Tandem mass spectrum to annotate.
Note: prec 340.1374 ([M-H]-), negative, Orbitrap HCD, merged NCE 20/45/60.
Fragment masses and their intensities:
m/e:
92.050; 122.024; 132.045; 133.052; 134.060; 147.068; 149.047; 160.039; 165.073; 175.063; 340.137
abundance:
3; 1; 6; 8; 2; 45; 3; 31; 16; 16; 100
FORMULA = C20H23NO2S
SMILES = CC(=O)Nc1ccc(C(=O)CSc2ccc(C(C)(C)C)cc2)cc1
